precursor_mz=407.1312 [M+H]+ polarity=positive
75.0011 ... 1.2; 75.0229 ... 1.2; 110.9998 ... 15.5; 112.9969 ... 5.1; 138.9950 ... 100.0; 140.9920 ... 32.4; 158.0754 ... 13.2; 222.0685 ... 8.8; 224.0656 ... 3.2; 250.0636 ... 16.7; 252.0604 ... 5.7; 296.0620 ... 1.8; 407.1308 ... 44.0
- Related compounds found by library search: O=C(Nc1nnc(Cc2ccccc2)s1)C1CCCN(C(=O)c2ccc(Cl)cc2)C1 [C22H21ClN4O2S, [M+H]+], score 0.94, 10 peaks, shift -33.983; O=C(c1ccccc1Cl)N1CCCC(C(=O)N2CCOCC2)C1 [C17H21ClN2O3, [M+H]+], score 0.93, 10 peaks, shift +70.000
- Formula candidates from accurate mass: C13H27O12P (-0.2 ppm), C19H23ClN4O2S (+2.2 ppm), C14H23FN6O3S2 (-4.4 ppm); 184 CHNOPSFCl formulas within 10 ppm
- What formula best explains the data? C19H23ClN4O2S
- PRECURSOR_FORMULA: C19H24ClN4O2S+
- MS2 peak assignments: 250.0636 C13H13ClNO2+; 222.0685 C12H13ClNO+; 158.0754 C6H12N3S+; 138.9950 C7H4ClO+; 110.9998 C6H4Cl+
- Any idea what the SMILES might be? CC(C)Cc1nnc(NC(=O)C2CCCN(C(=O)c3ccc(Cl)cc3)C2)s1
- Molecule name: 1-(4-chlorobenzoyl)-N-[5-(2-methylpropyl)-1,3,4-thiadiazol-2-yl]piperidine-3-carboxamide
- Which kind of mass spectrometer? Bruker timsTOF Pro 2
- Energy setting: 20/40/60 eV combined
- CCS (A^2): 199.3
